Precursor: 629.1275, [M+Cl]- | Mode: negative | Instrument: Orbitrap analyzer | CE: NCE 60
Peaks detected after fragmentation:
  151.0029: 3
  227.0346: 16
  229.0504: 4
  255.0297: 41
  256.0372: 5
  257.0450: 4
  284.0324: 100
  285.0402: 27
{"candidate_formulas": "C27H30O15 (-0.6 ppm), C27H33Cl2FN6S2 (+2.0 ppm), C35H31ClN2OS2 (+2.5 ppm), C32H27ClN6O2S (-4.0 ppm); 454 CHNOPSFCl formulas within 5 ppm", "formula": "C27H30O15", "precursor_ion": "C27H30ClO15-", "class": "Phenylpropanoids and polyketides > Flavonoids > Flavonoid glycosides", "groups": "phenol; alcohol; glycoside; benzene ring", "smiles": "C1(O)C(O)C(COC2OC(C)C(O)C(O)C2O)OC(Oc2c(-c3ccc(O)cc3)oc3cc(O)cc(O)c3c2=O)C1O", "name": "Kaempferol 3-robinobioside", "reported_from": "Ginkgo biloba, Camellia sinensis and 136 more"}
